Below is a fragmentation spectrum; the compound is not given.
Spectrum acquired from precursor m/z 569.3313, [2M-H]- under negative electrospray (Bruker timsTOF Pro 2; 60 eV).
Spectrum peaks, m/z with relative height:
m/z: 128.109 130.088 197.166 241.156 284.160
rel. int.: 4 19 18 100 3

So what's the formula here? C13H23N3O4. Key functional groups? carboxylic acid; amide; urea; piperidine. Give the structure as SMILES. N(C(=O)C1CCCN(C(N)=O)C1)C(CC(C)C)C(=O)O.
